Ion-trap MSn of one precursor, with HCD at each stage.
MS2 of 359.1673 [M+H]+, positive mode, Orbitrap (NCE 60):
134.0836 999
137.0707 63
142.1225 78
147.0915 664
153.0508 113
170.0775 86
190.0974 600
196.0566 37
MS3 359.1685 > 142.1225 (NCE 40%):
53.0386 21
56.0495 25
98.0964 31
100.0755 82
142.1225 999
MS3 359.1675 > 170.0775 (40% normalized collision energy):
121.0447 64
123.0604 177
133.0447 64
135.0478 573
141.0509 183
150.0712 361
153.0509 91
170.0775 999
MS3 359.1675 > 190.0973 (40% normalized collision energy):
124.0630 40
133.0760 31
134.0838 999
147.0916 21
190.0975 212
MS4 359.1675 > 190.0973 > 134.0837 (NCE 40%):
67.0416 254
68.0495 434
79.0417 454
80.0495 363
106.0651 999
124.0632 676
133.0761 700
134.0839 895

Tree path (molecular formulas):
C19H21F2N4O+ -(C10H11N3O)-> C9H10F2N+
C19H21F2N4O+ -(C9H9F2N)-> C10H12N3O+ -(C2H2NO)-> C8H10N2+
{"formula": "C19H20F2N4O", "smiles": "O=C(NCCc1cnc(C2CC2)nc1)N1CCc2c(F)ccc(F)c2C1"}
